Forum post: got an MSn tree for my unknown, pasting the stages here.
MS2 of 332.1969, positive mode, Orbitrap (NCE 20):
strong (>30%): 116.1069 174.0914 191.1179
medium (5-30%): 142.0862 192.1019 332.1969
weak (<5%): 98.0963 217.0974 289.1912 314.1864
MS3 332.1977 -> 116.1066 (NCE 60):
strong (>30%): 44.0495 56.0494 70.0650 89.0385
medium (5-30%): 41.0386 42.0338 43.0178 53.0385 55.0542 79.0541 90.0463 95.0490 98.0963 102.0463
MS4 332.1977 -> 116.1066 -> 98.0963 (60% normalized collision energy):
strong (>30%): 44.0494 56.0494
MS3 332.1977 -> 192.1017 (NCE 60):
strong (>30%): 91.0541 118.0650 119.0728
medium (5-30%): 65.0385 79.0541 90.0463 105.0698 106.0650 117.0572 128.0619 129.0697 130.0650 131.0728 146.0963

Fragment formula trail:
C18H26N3O3+ -(C12H12N2O2)-> C6H14NO+ -(H2O)-> C6H12N+
adduct: [M+H]+
formula: C18H25N3O3
smiles: O=C(NCc1cccc(N2CCCC2=O)c1)N1CCCC(CO)C1
